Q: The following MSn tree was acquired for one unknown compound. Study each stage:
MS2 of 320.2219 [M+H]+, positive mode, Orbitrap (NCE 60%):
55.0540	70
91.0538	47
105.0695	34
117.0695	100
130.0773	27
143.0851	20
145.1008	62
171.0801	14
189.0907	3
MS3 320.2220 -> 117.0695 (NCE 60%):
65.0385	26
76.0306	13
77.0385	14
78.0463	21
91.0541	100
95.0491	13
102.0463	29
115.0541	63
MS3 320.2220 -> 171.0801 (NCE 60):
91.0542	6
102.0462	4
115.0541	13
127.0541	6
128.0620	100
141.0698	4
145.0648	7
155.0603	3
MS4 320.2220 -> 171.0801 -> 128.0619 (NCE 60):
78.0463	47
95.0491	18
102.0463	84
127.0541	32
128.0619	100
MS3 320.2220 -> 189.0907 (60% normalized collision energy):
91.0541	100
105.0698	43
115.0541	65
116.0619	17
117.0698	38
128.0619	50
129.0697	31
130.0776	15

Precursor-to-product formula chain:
C19H30NO3+ -(C10H21NO3)-> C9H9+
C19H30NO3+ -(C7H19NO2)-> C12H11O+ -(C2H3O)-> C10H8+
C19H30NO3+ -(C7H17NO)-> C12H13O2+
Q: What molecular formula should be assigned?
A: C19H29NO3
Q: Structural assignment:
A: COCC(CC(C)C)NCC1CCCc2ccc(C(=O)O)cc21
